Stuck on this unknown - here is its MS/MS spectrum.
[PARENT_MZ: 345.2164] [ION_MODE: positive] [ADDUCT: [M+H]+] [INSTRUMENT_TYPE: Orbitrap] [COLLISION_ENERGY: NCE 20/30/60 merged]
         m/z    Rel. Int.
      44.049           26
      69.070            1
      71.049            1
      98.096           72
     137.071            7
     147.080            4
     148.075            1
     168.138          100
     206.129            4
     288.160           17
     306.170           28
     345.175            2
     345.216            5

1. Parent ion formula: C20H29N2O3+
2. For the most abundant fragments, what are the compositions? 288.160 C17H22NO3+; 206.129 C13H18O2+; 168.138 C10H18NO+; 98.096 C6H12N+; 44.049 C2H6N+
3. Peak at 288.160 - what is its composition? C17H22NO3+
4. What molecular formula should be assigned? C20H28N2O3
5. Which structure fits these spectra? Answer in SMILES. CCCC(=O)N1CCCC(COc2ccc(C(=O)NC3CC3)cc2)C1
6. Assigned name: 4-[(1-BUTANOYLPIPERIDIN-3-YL)METHOXY]-N-CYCLOPROPYLBENZAMIDE
